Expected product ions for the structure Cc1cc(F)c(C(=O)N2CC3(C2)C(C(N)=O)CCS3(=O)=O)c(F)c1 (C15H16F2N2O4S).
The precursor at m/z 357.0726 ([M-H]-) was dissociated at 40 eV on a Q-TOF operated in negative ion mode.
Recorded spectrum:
64.970 5
82.030 5
87.022 3
94.028 8
95.049 4
107.029 29
107.037 16
120.045 28
122.061 100
127.030 4
127.037 28
135.056 18
163.050 4
165.067 16
172.022 3
188.064 4
202.064 5
203.060 3
230.048 9
245.071 4
